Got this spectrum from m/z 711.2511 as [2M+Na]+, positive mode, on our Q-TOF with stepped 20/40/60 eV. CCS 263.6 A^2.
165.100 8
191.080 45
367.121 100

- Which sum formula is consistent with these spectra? C17H20N4O2S
- Write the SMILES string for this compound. C(CCN1CCCC1=O)NC(=O)Nc1nc(-c2ccccc2)cs1
